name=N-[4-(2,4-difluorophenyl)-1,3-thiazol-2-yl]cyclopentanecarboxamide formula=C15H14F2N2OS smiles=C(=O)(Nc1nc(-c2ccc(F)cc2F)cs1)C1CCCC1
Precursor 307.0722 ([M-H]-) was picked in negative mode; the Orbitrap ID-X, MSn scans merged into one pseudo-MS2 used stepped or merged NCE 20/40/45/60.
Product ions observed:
strong (>30%): 191.0082 [C9H4FN2S-] 307.0720 [C15H13F2N2OS-]
medium (5-30%): 287.0656 [C15H12FN2OS-] 137.0716 190.0002 [C9H3FN2S-] 211.0140 [C9H5F2N2S-]
weak (<5%): 145.0207 120.0256 125.0145
